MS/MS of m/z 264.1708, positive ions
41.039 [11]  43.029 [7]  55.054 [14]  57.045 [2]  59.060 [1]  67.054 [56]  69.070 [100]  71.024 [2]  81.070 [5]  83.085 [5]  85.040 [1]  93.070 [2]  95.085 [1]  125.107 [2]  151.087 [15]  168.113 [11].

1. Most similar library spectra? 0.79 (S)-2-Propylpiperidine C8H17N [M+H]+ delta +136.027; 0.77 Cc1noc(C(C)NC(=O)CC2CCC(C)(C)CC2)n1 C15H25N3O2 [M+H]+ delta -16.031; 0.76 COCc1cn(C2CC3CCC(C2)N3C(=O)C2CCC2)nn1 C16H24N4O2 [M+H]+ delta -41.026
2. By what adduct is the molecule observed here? [M+H]+
3. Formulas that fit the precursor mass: C14H21N3O2 (+0.6 ppm), C11H22FN3O3 (-3.8 ppm), C9H22ClN7 (+3.8 ppm); 4 CHNOPSFCl formulas within 5 ppm
4. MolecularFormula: C14H21N3O2
5. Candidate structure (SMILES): O=C(Nc1nnc(CC2CCCC2)o1)C1CCCC1
6. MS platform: Orbitrap ID-X
7. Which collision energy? NCE 60%
